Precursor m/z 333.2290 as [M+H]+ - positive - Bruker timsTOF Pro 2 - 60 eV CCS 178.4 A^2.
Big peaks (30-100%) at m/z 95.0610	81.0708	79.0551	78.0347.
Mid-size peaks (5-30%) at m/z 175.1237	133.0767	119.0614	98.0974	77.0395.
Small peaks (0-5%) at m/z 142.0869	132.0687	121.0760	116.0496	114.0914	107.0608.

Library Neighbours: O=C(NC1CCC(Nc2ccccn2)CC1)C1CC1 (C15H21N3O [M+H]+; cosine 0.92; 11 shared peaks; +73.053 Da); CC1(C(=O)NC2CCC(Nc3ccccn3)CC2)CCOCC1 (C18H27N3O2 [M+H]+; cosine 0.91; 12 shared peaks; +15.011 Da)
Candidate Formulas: C18H28N4O2 (+1.5 ppm), C16H33N2O3P (-3.5 ppm), C17H32O6 (+5.5 ppm); 15 CHNOPSFCl formulas within 10 ppm
Formula: C18H28N4O2
Smiles: C1CC(Nc2ccccn2)CCC1NC(=O)CNC(=O)C(C)(C)C
Name: 2,2-dimethyl-N-({[(1r,4r)-4-[(pyridin-2-yl)amino]cyclohexyl]carbamoyl}methyl)propanamide
